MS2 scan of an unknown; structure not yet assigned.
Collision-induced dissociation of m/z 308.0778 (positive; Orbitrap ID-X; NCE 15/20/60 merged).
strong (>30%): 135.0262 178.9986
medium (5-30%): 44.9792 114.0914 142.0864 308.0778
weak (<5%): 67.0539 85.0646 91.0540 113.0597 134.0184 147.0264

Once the [M+H]+ adduct is accounted for, M = 308.0778 - 1.0073 = 307.0705 Da.
At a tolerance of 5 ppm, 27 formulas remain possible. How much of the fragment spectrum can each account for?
C11H14FNO8 +0.6 ppm, 73%
C9H16F3NO5S +1.3 ppm, 75%
C15H17NO2S2 +1.5 ppm, 100%
C11H13F3N3O2P +2.5 ppm, 73%
C15H17NO2S2 accounts for the largest share of fragment intensity and is selected (+1.5 ppm, RDBE 8).
Taking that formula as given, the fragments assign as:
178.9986 C9H7S2+, loss of C6H11NO2
142.0864 C7H12NO2+, loss of C8H6S2
114.0914 C6H12NO+, loss of C9H6OS2
85.0646 C5H9O+, loss of C10H9NOS2
For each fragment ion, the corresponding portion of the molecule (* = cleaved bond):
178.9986 *Cc1cc(-c2ccsc2)cs1
142.0864 *CNC(=O)C1CCOCC1
85.0646 *C1CCOCC1
Formula C15H17NO2S2 - structure O=C(NCc1cc(-c2ccsc2)cs1)C1CCOCC1.
